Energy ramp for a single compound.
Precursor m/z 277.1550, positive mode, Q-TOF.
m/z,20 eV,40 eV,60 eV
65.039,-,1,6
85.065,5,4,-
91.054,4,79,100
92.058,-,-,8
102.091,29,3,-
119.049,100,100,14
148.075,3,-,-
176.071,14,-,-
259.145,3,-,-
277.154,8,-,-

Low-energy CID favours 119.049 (C8H7O+), whereas high-energy CID favours 91.054 (C7H7+).
Q: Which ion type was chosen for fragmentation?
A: [M+H]+
Q: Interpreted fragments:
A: 176.071 C10H10NO2+; 119.049 C8H7O+; 102.091 C5H12NO+; 91.054 C7H7+
Q: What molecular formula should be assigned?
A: C15H20N2O3
Q: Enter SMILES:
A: Cc1ccccc1C(=O)NCC(=O)NC1CCCOC1
